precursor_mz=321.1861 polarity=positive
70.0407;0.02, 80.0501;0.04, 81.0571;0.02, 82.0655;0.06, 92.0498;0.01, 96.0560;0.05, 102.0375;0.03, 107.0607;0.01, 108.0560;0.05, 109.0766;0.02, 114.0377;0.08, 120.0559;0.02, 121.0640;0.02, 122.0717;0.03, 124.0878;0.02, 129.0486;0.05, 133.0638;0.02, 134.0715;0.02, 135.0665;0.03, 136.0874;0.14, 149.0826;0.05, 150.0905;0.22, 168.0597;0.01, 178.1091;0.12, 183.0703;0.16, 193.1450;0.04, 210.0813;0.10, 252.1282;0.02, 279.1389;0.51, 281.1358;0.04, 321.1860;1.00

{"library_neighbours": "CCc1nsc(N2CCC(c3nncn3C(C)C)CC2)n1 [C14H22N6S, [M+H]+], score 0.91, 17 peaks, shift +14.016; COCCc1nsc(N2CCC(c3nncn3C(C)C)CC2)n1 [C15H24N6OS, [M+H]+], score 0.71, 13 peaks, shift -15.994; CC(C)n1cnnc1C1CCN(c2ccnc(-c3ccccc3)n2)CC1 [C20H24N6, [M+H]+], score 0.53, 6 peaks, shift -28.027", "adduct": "[M+H]+", "formula": "C15H24N6S", "smiles": "CC(C)c1nsc(N2CCC(c3nncn3C(C)C)CC2)n1", "instrument": "Bruker timsTOF Pro 2", "collision_energy": "20/40/60 eV combined", "ccs": "174.4"}
